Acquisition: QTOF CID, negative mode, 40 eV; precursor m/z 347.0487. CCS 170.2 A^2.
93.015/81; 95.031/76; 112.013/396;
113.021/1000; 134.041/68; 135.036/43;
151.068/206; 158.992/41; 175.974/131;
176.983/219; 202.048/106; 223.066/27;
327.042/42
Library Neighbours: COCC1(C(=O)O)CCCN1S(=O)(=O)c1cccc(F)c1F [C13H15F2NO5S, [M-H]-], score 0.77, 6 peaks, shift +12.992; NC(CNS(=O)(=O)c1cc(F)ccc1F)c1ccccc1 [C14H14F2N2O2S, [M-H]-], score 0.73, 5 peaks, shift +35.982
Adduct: [M-H]-
Formula: C14H12F4N2O2S
Rdbe: 8
Smiles: NC(CNS(=O)(=O)c1cccc(F)c1F)c1ccc(F)cc1F
